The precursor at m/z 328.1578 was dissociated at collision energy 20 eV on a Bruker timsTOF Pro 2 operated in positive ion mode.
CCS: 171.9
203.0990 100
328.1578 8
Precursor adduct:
[M+H]+
Possible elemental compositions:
C14H27F2NOS2 (+0.9 ppm), C17H18FN5O (+3.0 ppm), C12H24F2N3O3P (-5.5 ppm), C20H17N5 (+6.5 ppm); 34 CHNOPSFCl formulas within 10 ppm
Proposed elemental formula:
C17H18FN5O
Formula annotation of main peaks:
203.0990 C12H12FN2+
Candidate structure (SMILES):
CNC(=O)c1ccn(C2CCCN(c3cccc(F)c3C#N)C2)n1
